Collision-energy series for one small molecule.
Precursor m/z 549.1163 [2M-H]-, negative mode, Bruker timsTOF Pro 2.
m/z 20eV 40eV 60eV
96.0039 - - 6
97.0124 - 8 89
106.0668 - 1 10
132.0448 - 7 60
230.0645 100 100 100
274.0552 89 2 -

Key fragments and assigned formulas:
274.0552 C14H12NO3S-; 230.0645 C13H12NOS-; 132.0448 C8H6NO-; 97.0124 C5H5S-
Molecular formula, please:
C14H13NO3S
Can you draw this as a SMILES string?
Cc1ccc(C(=O)Nc2cccc(CC(=O)O)c2)s1
